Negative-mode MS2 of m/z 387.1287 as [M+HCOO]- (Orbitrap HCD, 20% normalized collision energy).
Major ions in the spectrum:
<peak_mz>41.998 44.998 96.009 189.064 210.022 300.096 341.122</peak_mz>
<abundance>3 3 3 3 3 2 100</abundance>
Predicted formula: C15H17F3N4O2
What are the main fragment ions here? 341.122 C15H16F3N4O2-; 41.998 CNO-
Precursor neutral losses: CH2O2 (formic acid from the adduct) to 341.122
Annotated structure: Cc1cc(CNC(=O)Cn2nc(C(F)(F)F)c3c2CCCC3)on1
